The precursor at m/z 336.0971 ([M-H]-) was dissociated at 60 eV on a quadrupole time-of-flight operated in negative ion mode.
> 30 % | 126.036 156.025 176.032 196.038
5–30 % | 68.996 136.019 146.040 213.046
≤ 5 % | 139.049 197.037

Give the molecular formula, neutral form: C16H14F3N3O2. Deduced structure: O=C(CNC(=O)c1cnc2ccccc2c1C(F)(F)F)NC1CC1.
